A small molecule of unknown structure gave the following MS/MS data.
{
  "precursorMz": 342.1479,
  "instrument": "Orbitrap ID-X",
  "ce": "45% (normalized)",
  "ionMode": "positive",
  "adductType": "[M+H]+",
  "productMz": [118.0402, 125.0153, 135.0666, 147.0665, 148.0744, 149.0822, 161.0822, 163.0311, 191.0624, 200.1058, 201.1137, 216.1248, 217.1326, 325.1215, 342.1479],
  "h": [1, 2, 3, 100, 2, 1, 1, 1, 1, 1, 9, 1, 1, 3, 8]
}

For [M+H]+ the neutral molecule weighs 342.1479 - 1.0073 = 341.1406.
5 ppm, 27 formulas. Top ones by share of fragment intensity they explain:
C18H20ClN5 -0.3 ppm, 100%
C13H17F2N7O2 -1.6 ppm, 98%
C14H21FN5O2P -3.1 ppm, 98%
Selected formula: C18H20ClN5 (error -0.3 ppm, RDBE 11).
Reading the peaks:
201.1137 C11H13N4+, loss of C7H8ClN
147.0665 C7H7N4+, loss of C11H14ClN
135.0666 C6H7N4+, loss of C12H14ClN
What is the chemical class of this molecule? Organoheterocyclic compounds > Piperidines > Benzylpiperidines
All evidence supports C18H20ClN5 with the connectivity NC1(Cc2ccc(Cl)cc2)CCN(c2ncnc3[nH]ccc23)CC1.
